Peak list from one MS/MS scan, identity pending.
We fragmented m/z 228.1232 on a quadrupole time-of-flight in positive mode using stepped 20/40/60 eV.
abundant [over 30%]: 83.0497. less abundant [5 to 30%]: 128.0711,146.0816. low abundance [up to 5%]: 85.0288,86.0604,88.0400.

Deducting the [M+H-CH3OH]+ adduct from the precursor gives 228.1232 + 31.0189 = 259.1421 Da.
Filtering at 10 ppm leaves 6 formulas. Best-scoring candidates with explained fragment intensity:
C12H21NO5 +0.6 ppm, 100%
C13H17N5O -4.5 ppm, 76%
C13H22FNOS +5.9 ppm, 0%
C10H18FN5O2 -8.9 ppm, 84%
Fragment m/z 146.0816 (C6H12NO3+) is derivable from C12H21NO5 only; C10H18FN5O2 lacks the atoms for it.
In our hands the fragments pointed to C12H21NO5: +0.6 ppm, RDBE 3.
Product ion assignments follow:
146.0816 C6H12NO3+, loss of C5H6O
128.0711 C6H10NO2+, loss of C5H8O2
88.0400 C3H6NO2+, loss of C8H12O2
86.0604 C4H8NO+, loss of C7H10O3
83.0497 C5H7O+, loss of C6H11NO3
The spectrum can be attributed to 2-[4-(3-methoxy-3-methylbutanoyl)morpholin-2-yl]acetic acid, C12H21NO5, COC(C)(C)CC(=O)N1CCOC(CC(=O)O)C1.
